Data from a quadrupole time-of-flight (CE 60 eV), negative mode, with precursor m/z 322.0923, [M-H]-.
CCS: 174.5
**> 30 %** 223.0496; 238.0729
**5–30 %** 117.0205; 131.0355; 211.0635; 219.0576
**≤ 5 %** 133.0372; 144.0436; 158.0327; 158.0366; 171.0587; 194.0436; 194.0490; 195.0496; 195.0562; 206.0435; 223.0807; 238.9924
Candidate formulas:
C14H12F3N5O (+0.6 ppm), C13H17ClF3N3O (-5.1 ppm), C12H20ClFN3O2P (+9.3 ppm), C10H17N3O9 (+9.6 ppm); 55 CHNOPSFCl formulas within 10 ppm
Write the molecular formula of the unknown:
C14H12F3N5O
Interpreted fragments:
238.0729 C12H8N5O-, 131.0355 C6H3N4-, 117.0205 C5HN4-
The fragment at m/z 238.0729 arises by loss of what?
C2H3F3
Which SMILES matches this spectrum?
Cn1cnc2c(Nc3cccc(OCC(F)(F)F)c3)ncnc21
